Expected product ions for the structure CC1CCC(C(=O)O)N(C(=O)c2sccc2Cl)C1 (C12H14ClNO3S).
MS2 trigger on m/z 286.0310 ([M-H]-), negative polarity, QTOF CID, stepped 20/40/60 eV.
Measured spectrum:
82.995	25	C4H3S-
108.975	56	C5HOS-
116.957	516	C4H2ClS-
168.066	255	C8H10NO3-
206.065	999	C11H12NOS-
286.031	822	C12H13ClNO3S-
Collision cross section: 162.9
